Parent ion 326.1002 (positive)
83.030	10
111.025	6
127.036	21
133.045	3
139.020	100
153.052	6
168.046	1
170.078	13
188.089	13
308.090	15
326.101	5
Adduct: [M+H]+
Neutral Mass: 325.0926
Formula: C16H14F3NO3
Precursor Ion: C16H15F3NO3+
Neutral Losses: H2O (water) to 308.090
Smiles: O=C(NCC(O)Cc1ccc(F)cc1F)c1ccc(O)cc1F
Instrument: Bruker timsTOF Pro 2
Collision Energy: 20/40/60 eV combined
Ccs: 170.5
